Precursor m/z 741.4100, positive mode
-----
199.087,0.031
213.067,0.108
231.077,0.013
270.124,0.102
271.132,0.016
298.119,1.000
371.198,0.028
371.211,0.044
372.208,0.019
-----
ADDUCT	[2M+H]+
FORMULA	C20H26N4O3
PRECURSOR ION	C40H53N8O6+
FRAGMENTS	298.119 C16H16N3O3+, 270.124 C15H16N3O2+, 213.067 C12H9N2O2+
GROUPS	amide, benzene ring, pyrimidine
SMILES	C1Cc2nc3cc(C(=O)N(CC)CC(=O)NC(C)(C)C)ccc3c(=O)n2C1
INSTRUMENT	Bruker timsTOF Pro 2
COLLISION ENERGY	40 eV
CCS	274.4
